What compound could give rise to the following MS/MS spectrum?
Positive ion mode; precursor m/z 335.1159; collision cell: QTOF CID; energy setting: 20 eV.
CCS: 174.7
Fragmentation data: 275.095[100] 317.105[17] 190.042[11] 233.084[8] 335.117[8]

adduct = [M+H]+
neutral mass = 334.1077
fragments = 317.105 C15H14FN4O3+; 275.095 C13H12FN4O2+; 190.042 C9H5FN3O+
neutral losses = H2O (water) to 317.105, C2H4O2 (acetic acid) to 275.095
formula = C15H15FN4O4
smiles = O=C(O)CC1COCCN1C(=O)c1cnn(-c2ccc(F)cc2)n1
